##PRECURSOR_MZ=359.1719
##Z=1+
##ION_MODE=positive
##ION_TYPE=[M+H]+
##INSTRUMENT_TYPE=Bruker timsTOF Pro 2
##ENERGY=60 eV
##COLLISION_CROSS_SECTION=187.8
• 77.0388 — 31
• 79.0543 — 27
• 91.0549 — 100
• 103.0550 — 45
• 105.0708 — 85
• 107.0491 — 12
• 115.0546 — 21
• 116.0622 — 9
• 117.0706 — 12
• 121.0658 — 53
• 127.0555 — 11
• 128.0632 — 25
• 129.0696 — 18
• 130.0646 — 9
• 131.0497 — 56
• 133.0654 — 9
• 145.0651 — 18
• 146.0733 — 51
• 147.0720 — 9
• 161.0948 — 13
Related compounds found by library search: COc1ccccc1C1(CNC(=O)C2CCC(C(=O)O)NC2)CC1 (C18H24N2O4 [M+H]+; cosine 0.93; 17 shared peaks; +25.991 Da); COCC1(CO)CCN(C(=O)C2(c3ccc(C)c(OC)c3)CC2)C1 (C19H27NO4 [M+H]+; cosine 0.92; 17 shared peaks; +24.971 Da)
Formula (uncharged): C18H22N4O4
Identify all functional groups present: amide; alcohol; methoxy; benzene ring
Name: 1-[(3R,4S)-4-hydroxyoxolan-3-yl]-N-{[1-(2-methoxyphenyl)cyclopropyl]methyl}-1H-1,2,3-triazole-4-carboxamide
Annotation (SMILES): COc1ccccc1C1(CNC(=O)c2cn(C3COCC3O)nn2)CC1
